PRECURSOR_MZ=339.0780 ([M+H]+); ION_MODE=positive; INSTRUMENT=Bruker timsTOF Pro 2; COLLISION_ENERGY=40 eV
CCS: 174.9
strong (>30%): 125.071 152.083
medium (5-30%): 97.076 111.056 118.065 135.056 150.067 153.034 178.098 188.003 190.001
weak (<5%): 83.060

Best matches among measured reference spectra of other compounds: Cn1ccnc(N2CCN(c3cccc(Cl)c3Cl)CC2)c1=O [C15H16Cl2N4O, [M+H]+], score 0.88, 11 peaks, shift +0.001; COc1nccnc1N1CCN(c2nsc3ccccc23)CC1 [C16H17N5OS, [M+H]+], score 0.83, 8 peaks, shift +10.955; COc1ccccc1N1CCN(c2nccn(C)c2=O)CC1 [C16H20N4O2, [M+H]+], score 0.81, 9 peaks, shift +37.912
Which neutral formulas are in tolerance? C20H15ClO3 (-0.7 ppm), C15H16Cl2N4O (+1.8 ppm), C9H18Cl2F2N4O3 (-5.0 ppm), C11H19F4O3PS (-6.3 ppm), C7H17ClF2N6O3S (-9.5 ppm); 109 CHNOPSFCl formulas within 10 ppm
Which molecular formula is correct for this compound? C15H16Cl2N4O
Give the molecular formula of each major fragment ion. 188.003 C8H8Cl2N+, 178.098 C9H12N3O+, 152.083 C7H10N3O+, 135.056 C7H7N2O+, 111.056 C5H7N2O+
Sum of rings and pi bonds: 9
What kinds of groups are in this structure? aniline nitrogen; benzene ring; piperazine; aryl chloride
Structure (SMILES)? Clc1cccc(Cl)c1N1CCN(c2nccn(C)c2=O)CC1
